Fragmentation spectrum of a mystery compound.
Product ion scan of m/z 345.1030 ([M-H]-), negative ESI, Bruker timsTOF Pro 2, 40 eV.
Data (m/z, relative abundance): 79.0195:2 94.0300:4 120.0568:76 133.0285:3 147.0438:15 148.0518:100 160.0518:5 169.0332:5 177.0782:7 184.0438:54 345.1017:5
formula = C16H18N4O3S
smiles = Cc1ccc(S(=O)(=O)NCCc2nnc(-c3ccco3)[nH]2)cc1C
